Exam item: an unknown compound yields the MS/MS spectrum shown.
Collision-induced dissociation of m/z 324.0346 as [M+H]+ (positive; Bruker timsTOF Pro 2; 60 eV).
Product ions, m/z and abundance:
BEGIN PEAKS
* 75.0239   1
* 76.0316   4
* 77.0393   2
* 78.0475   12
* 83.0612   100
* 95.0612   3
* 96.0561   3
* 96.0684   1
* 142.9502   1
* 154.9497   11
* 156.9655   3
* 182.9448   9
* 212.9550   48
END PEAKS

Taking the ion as [M+H]+, the neutral mass is 324.0346 - 1.0073 = 323.0273 Da.
Elemental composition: C13H14BrN3O2, +1.2 ppm, RDBE 8.
The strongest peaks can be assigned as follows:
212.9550 C8H6BrO2+, loss of C5H9N3
182.9448 C7H4BrO+, loss of C6H11N3O
156.9655 C6H6Br+, loss of C7H9N3O2
154.9497 C6H4Br+, loss of C7H11N3O2
83.0612 C4H7N2+, loss of C9H8BrNO2
78.0475 C6H6+, loss of C7H9BrN3O2
76.0316 C6H4+, loss of C7H11BrN3O2
Substructure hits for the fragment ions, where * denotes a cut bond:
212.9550 *Cc1cc(Br)c2c(c1)OCO2
83.0612 *c1cncn1C
So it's Cn1cncc1CNCc1cc(Br)c2c(c1)OCO2, which fits C13H14BrN3O2.
Alternative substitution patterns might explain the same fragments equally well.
